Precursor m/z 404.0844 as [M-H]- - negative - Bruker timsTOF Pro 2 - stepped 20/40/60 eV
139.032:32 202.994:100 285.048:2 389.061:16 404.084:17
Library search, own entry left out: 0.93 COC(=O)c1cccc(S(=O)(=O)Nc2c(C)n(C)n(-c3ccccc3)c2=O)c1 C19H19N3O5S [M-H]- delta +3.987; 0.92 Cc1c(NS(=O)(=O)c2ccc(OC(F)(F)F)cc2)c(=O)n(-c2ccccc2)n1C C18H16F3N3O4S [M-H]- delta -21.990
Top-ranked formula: C19H20ClN3O3S
What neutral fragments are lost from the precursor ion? CH3 (a methyl radical) to 389.061
What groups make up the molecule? sulfonamide; benzene ring; pyrazole; aryl chloride
Structural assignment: Cc1cc(S(=O)(=O)Nc2c(C)n(C)n(-c3ccccc3)c2=O)c(C)cc1Cl
